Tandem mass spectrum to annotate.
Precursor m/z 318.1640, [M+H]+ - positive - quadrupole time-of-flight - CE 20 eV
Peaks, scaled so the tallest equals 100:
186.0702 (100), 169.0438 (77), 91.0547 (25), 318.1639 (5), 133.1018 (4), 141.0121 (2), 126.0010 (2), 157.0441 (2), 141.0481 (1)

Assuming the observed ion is [M+H]+, M is 318.1640 - 1.0073 = 317.1567 Da.
Accurate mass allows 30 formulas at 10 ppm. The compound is C17H23N3OS (+1.7 ppm, 8 rings plus double bonds).
Diagnostic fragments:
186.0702 C7H12N3OS+, loss of C10H12
169.0438 C7H9N2OS+, loss of C10H15N
133.1018 C10H13+, loss of C7H11N3OS
91.0547 C7H7+, loss of C10H17N3OS; benzyl/tropylium
Candidate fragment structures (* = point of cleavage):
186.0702 *N(CC)C(=O)c1csc(CN)n1
169.0438 *Cc1nc(C(=O)N(*)CC)cs1
133.1018 *C(CC)Cc1ccccc1
91.0547 *Cc1ccccc1
Note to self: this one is CCC(Cc1ccccc1)N(CC)C(=O)c1csc(CN)n1, C17H23N3OS.
